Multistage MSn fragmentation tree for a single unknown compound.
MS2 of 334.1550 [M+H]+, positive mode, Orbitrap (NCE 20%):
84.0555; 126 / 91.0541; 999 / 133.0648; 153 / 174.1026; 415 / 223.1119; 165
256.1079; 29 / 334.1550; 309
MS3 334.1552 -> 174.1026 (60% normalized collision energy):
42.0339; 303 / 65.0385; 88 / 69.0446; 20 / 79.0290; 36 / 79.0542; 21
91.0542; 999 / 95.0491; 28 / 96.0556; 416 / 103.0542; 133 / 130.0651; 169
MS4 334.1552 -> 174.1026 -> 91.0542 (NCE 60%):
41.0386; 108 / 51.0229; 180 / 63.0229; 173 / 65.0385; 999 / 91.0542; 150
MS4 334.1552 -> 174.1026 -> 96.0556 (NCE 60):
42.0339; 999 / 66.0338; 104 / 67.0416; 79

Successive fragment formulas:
C20H20N3O2+ -(C10H8O2)-> C10H12N3+ -(C3H5N3)-> C7H7+
C20H20N3O2+ -(C10H8O2)-> C10H12N3+ -(C6H6)-> C4H6N3+
formula: C20H19N3O2
smiles: c1ccc(Cn2cc(NC(=O)C3CCOc4ccccc43)cn2)cc1
